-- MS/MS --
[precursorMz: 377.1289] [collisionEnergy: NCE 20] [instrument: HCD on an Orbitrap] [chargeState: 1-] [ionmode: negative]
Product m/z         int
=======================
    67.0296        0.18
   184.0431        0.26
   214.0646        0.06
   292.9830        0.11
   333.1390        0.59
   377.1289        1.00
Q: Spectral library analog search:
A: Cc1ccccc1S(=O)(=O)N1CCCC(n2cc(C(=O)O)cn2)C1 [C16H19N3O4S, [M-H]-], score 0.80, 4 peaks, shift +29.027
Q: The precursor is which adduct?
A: [M-H]-
Q: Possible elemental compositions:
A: C17H22N4O4S (0.0 ppm), C13H25ClF2N2O6 (-2.0 ppm), C12H22F4N4O3S (+3.4 ppm), C23H17F3N2 (+4.7 ppm); 65 CHNOPSFCl formulas within 5 ppm
Q: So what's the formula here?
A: C17H22N4O4S
Q: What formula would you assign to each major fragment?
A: 333.1390 C16H21N4O2S-, 214.0646 C8H12N3O2S-, 184.0431 C8H10NO2S-, 67.0296 C3H3N2-
Q: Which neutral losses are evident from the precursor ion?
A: CO2 (carbon dioxide) to 333.1390
Q: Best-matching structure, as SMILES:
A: CN(C)c1cccc(S(=O)(=O)N2CCCC(n3cc(C(=O)O)cn3)C2)c1
